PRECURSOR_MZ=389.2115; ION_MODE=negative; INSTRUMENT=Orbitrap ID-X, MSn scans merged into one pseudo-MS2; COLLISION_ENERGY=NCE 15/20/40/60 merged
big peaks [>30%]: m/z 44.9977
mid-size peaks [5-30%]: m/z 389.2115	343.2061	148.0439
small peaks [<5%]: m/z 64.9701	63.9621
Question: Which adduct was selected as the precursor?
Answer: [M+HCOO]-
Question: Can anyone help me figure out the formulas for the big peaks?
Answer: 343.2061 C17H31N2O3S-, 148.0439 C5H10NO2S-, 63.9621 O2S-
Question: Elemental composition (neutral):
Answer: C17H32N2O3S
Question: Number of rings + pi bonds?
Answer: 3
Question: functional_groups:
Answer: sulfone, urea
Question: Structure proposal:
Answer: CCCCC1CCC(CNC(=O)NCC2CCS(=O)(=O)C2)CC1
